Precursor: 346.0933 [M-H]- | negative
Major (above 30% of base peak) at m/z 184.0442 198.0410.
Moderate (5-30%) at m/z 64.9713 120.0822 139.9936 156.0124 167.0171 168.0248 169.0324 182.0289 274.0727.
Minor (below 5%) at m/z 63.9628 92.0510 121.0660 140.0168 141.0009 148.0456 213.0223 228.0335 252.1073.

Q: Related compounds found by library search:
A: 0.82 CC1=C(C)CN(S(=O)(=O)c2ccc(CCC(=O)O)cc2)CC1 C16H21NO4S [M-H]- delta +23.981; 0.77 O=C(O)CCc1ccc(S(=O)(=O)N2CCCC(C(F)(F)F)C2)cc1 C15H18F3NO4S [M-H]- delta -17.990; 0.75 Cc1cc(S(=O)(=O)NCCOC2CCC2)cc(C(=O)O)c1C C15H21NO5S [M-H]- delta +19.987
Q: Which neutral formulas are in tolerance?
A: C15H19F2NO4S (+0.8 ppm), C18H18FNO3S (+4.1 ppm), C10H14FN7O6 (+4.7 ppm), C12H19FN5O2PS (+7.1 ppm), C13H18F5NO2S (+7.9 ppm); 80 CHNOPSFCl formulas within 10 ppm
Q: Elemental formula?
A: C15H19F2NO4S
Q: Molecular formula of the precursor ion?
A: C15H18F2NO4S-
Q: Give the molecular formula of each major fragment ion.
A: 198.0410 C6H10F2NO2S-, 184.0442 C8H10NO2S-, 156.0124 C6H6NO2S-
Q: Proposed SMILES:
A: CC1(C)C(CNS(=O)(=O)c2ccc(CCC(=O)O)cc2)C1(F)F
Q: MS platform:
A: Bruker timsTOF Pro 2
Q: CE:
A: 40 eV
Q: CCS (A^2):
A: 172.8
